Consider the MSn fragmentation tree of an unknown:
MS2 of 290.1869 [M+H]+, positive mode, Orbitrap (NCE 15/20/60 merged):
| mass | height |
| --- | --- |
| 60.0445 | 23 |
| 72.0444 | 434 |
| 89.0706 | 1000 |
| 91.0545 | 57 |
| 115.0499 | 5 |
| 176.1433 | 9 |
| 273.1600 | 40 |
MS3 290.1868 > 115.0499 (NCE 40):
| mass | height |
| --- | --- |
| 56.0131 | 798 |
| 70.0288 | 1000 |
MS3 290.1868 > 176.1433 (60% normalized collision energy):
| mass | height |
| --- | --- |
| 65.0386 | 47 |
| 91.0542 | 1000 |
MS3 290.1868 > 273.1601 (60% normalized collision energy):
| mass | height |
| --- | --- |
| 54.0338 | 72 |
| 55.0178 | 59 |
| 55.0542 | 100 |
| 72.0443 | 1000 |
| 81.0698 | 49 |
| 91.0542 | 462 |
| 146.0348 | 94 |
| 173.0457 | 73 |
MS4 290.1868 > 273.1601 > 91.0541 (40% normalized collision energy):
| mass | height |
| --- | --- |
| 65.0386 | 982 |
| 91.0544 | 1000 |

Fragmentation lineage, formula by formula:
C16H24N3O2+ -(C12H17N)-> C4H7N2O2+
C16H24N3O2+ -(C4H6N2O2)-> C12H18N+
C16H24N3O2+ -(H3N)-> C16H21N2O2+ -(C9H14N2O2)-> C7H7+
formula: C16H23N3O2
smiles: NC(=O)CCNC(=O)NC1CCC(c2ccccc2)CC1
